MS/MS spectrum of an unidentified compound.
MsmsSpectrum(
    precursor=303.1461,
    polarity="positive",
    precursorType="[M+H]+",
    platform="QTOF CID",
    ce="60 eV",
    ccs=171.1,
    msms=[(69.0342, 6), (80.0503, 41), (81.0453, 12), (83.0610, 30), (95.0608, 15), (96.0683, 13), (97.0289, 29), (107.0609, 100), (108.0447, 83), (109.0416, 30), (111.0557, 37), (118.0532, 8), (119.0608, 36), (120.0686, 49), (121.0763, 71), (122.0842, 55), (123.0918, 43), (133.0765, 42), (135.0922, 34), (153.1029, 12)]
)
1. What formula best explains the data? C15H18N4O3
2. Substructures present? amide; phenol; pyridine; imidazole
3. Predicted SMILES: Cn1ccnc1C1OCCC1C(=O)NCc1ncccc1O
